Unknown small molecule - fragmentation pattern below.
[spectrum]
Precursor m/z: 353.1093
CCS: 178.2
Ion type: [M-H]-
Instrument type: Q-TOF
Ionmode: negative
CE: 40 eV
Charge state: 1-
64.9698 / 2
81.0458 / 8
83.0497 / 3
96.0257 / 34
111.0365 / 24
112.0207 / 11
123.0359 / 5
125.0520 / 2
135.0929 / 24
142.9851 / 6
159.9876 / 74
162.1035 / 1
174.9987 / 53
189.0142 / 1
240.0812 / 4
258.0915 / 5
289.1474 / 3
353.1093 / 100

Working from [M-H]-: M = 353.1093 + 1.0073 = 354.1166 Da.
Candidate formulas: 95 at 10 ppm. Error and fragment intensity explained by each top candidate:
C16H23N2O3PS -0.3 ppm, 100%
C17H23ClN2O2S -0.8 ppm, 100%
C15H19FN4O3S +1.1 ppm, 100%
C12H20F2N4O4S -2.1 ppm, 100%
C13H24FN2O4PS -3.6 ppm, 100%
Peak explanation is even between C15H19FN4O3S and C16H23N2O3PS. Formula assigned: C15H19FN4O3S (+1.1 ppm, RDBE 8).
Interpretation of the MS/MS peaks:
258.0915 C10H16N3O3S-, loss of C5H2FN
240.0812 C10H14N3O2S-, loss of C5H4FNO
174.9987 C5H4FN2O2S-, loss of C10H14N2O
159.9876 C5H3FNO2S-, loss of C10H15N3O
135.0929 C8H11N2-, loss of C7H7FN2O3S
96.0257 C5H3FN-, loss of C10H15N3O3S
81.0458 C4H5N2-, loss of C11H13FN2O3S
Structural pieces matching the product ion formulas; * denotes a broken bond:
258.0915 *S(=O)(=O)NCC1CCCOC1c1ccnn1C
174.9987 *NS(=O)(=O)c1cncc(F)c1
159.9876 *S(=O)(=O)c1cncc(F)c1
96.0257 *c1cncc(F)c1
Result: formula C15H19FN4O3S, SMILES Cn1nccc1C1OCCCC1CNS(=O)(=O)c1cncc(F)c1
